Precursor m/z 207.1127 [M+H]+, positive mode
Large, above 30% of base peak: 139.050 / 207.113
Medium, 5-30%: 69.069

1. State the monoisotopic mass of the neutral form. 206.1055
2. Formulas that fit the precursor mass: C11H14N2O2 (-0.5 ppm), C6H15ClN6 (+3.6 ppm)
3. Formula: C11H14N2O2
4. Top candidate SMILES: O=C(O)c1ccnc(NC2CCCC2)c1
5. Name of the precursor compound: 2-(CYCLOPENTYLAMINO)ISONICOTINIC ACID
6. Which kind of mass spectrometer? Orbitrap ID-X
7. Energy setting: 20% (normalized)
